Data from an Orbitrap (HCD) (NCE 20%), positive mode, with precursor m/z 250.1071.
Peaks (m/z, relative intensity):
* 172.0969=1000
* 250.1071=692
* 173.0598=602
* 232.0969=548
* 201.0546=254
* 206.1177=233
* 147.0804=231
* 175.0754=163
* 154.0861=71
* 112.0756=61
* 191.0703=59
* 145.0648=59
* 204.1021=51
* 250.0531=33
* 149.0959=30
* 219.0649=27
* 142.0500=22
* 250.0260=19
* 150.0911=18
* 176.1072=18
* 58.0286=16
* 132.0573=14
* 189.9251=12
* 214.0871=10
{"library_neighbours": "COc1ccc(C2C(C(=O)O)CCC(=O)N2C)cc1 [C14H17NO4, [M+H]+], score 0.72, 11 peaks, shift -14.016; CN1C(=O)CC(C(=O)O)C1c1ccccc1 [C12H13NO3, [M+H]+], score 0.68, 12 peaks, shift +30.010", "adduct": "[M+H]+", "neutral_mass": "249.1001", "formula": "C13H15NO4", "precursor_ion": "C13H16NO4+", "neutral_losses": "H2O (water) to 232.0969; CO2 (carbon dioxide) to 206.1177", "rdbe": "7", "smiles": "COc1cccc(C2C(C(=O)O)CC(=O)N2C)c1", "name": "2-(3-methoxyphenyl)-1-methyl-5-oxopyrrolidine-3-carboxylic acid"}
